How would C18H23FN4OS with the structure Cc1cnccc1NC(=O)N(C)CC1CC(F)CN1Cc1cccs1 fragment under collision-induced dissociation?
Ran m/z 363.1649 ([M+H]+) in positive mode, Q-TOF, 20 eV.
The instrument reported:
{97.0108, 6} {135.0558, 27} {198.0753, 22} {229.1174, 100} {231.0593, 9} {231.1146, 7} {363.1648, 6}
CCS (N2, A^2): 176.9
